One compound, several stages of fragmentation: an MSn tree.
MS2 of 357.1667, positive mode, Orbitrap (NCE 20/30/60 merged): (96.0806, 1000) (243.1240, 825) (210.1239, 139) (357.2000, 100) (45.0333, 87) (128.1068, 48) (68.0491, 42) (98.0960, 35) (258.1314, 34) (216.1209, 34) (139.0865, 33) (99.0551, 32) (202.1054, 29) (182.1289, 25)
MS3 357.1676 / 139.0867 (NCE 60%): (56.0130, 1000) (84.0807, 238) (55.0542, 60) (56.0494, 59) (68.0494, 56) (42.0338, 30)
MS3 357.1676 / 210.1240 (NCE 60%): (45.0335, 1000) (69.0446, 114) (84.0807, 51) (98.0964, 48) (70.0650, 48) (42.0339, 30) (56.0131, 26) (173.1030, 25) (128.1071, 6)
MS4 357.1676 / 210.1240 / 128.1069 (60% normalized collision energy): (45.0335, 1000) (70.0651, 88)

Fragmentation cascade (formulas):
C17H21N6O3+, minus C10H10N4O2 gives C7H11N2O+
C17H21N6O3+, minus C7H5N3O gives C10H16N3O2+
1. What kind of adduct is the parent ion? [M+H]+
2. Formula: C17H20N6O3
3. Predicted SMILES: COCc1noc(C2CCCCN2Cc2nc(-c3ccccn3)no2)n1
4. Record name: 2-[5-({2-[3-(METHOXYMETHYL)-1,2,4-OXADIAZOL-5-YL]PIPERIDIN-1-YL}METHYL)-1,2,4-OXADIAZOL-3-YL]PYRIDINE
